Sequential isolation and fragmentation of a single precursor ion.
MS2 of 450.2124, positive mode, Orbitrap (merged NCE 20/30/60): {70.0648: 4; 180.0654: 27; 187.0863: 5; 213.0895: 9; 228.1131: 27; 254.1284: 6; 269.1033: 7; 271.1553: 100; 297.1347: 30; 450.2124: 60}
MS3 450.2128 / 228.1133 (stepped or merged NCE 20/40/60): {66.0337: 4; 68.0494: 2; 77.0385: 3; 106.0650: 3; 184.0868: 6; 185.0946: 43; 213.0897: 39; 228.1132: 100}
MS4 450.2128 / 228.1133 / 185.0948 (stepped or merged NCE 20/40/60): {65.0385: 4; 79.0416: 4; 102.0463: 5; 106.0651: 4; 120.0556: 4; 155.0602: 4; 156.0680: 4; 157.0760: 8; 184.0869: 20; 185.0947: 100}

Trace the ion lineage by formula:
C24H28N5O4+, minus C11H14N2O3 gives C13H14N3O+, minus C2H3O gives C11H11N3+
Adduct: [M+H]+
Formula: C24H27N5O4
Smiles: COc1ccc(-c2ccc(N3CCN(C(=O)Nc4cc(OC)cc(OC)c4)CC3)nn2)cc1
